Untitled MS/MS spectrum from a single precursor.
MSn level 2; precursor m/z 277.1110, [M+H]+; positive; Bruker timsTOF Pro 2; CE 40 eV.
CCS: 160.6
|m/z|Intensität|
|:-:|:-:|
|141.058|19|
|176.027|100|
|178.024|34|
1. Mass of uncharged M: 276.1029
2. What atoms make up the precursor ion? C15H18ClN2O+
3. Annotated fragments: 176.027 C10H7ClN+, 141.058 C10H7N+
4. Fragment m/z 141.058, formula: C10H7N+
5. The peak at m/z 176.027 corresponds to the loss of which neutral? C5H11NO
6. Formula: C15H17ClN2O
7. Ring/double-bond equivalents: 8
8. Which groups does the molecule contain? alcohol, tertiary amine, benzene ring, pyridine, piperidine, aryl chloride
9. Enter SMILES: C1(O)CCN(Cc2cc(Cl)cc3cccnc23)CC1
